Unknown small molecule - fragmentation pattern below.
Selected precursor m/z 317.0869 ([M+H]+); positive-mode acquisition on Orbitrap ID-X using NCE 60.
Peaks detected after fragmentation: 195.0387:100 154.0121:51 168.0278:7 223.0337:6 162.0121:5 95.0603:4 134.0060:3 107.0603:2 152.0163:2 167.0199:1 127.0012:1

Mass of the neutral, [M+H]+ basis: 317.0869 - 1.0073 = 316.0796 Da
Formula: C15H13FN4OS, +0.7 ppm, RDBE 11 (one of 31 candidates at 5 ppm).
Formulas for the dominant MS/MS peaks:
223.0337 C10H8FN2OS+, loss of C5H6N2
195.0387 C9H8FN2S+, loss of C6H6N2O
154.0121 C7H5FNS+, loss of C8H9N3O
95.0603 C5H7N2+, loss of C10H7FN2OS
Fragment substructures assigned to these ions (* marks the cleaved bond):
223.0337 *C(=O)CN(C)c1nc2c(F)cccc2s1
195.0387 *CN(C)c1nc2c(F)cccc2s1
154.0121 *c1nc2c(F)cccc2s1
95.0603 *Nc1cccnc1
Output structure c1(NC(=O)CN(C)c2nc3c(F)cccc3s2)cccnc1, formula C15H13FN4OS.
